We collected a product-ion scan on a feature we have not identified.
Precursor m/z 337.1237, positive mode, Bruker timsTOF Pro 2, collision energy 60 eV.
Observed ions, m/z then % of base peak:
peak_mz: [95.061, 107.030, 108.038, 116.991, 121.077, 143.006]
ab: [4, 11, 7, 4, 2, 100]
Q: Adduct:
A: [M+H]+
Q: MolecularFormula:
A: C16H18ClFN4O
Q: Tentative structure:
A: Cn1cc(C2CN(Cc3c(F)cccc3Cl)CC2C(N)=O)cn1
